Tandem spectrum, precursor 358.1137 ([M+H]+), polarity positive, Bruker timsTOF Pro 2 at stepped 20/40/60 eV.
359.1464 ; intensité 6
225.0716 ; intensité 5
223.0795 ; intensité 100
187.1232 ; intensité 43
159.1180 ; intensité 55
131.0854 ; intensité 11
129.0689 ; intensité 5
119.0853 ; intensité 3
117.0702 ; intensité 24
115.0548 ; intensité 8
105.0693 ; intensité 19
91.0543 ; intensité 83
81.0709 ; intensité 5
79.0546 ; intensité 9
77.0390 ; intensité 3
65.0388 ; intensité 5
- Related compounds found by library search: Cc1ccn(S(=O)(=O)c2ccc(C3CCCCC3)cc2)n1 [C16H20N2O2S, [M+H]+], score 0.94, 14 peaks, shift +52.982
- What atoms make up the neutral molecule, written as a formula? C16H23NO4S2
- Can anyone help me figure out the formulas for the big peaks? 223.0795 C12H15O2S+, 159.1180 C12H15+, 117.0702 C9H9+, 105.0693 C8H9+, 91.0543 C7H7+
- Which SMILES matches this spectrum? O=S1(=O)CCC(NS(=O)(=O)c2ccc(C3CCCCC3)cc2)C1
